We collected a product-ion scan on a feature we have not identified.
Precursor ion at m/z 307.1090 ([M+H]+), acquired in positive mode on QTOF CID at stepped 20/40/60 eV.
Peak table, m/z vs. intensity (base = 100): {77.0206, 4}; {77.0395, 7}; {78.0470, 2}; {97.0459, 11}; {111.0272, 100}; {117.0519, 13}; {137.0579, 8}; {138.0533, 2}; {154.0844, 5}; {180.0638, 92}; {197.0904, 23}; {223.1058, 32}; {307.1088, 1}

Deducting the [M+H]+ adduct from the precursor gives 307.1090 - 1.0073 = 306.1017 Da.
Of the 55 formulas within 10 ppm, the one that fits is C13H17F3N2OS (+1.2 ppm, RDBE 5).
Assigned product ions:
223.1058 C9H14F3N2O+, loss of C4H4S
197.0904 C7H12F3N2O+, loss of C6H6S
180.0638 C7H9F3NO+, loss of C6H9NS
154.0844 C6H11F3N+, loss of C7H7NOS
137.0579 C6H8F3+, loss of C7H10N2OS
117.0519 C6H7F2+, loss of C7H11FN2OS
77.0206 C3H3F2+, loss of C10H15FN2OS
Interpreted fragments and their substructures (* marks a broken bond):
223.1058 *C(C)NC(=O)N1CCCC(C(F)(F)F)C1
197.0904 *NC(=O)N1CCCC(C(F)(F)F)C1
180.0638 *C(=O)N1CCCC(C(F)(F)F)C1
154.0844 *N1CCCC(C(F)(F)F)C1
Output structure CC(NC(=O)N1CCCC(C(F)(F)F)C1)c1cccs1, formula C13H17F3N2OS.
